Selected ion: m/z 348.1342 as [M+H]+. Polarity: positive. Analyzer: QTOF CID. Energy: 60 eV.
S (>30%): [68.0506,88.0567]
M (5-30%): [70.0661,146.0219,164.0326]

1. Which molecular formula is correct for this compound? C15H17F4N3O2
2. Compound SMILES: O=C(C1CC(F)CN1)N1CCC(Oc2ccc(C(F)(F)F)cn2)C1
